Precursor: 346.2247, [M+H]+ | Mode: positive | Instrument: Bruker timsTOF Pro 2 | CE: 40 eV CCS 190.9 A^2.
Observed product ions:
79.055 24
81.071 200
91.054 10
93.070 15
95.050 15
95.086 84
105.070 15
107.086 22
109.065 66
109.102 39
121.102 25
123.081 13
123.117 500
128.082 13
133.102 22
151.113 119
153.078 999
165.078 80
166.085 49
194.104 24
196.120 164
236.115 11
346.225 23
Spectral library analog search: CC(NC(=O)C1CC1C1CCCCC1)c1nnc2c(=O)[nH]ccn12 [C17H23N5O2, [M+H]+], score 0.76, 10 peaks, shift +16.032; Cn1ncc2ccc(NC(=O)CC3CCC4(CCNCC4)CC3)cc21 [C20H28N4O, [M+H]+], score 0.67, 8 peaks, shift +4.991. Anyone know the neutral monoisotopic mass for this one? 345.2165. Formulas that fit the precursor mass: C15H28FN5O3 (-0.6 ppm), C18H27N5O2 (+2.7 ppm), C12H29F2N5O4 (-3.9 ppm), C13H28ClN9 (+5.2 ppm); 18 CHNOPSFCl formulas within 10 ppm. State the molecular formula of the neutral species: C18H27N5O2. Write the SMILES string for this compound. CC(C)=CC1C(C(=O)N(C)Cc2nnc3n2CCN(C)C3=O)C1(C)C.
